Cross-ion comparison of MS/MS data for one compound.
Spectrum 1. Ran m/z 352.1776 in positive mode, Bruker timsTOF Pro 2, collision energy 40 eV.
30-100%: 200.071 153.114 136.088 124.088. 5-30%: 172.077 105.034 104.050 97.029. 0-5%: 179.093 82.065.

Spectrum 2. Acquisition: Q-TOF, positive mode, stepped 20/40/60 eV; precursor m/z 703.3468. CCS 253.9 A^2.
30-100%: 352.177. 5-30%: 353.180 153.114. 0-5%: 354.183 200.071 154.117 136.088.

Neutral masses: 351.1703 from 352.1776 as [M+H]+, 351.1698 from 703.3468 as [2M+H]+.
FORMULA	C19H21N5O2
FRAGMENTS	from the [M+H]+ precursor, 200.071 C12H10NO2+; 172.077 C11H10NO+; 153.114 C7H13N4+; 136.088 C7H10N3+; 124.088 C6H10N3+
SMILES	n1nc(CNC(=O)Cc2nc(-c3ccccc3)oc2C)n2c1CCCC2
